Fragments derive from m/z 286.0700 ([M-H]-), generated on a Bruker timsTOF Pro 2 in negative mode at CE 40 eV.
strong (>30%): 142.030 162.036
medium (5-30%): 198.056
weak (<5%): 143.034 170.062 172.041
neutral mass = 287.0769
precursor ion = C13H11F3NO3-
fragments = 198.056 C12H8NO2-; 172.041 C7H7FNO3-; 170.062 C11H8NO-; 162.036 C9H5FNO-
formula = C13H12F3NO3
rdbe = 7
groups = carboxylic acid; amide; benzene ring; trifluoromethyl
smiles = O=C(O)C1CC1C(=O)NC(c1ccccc1)C(F)(F)F
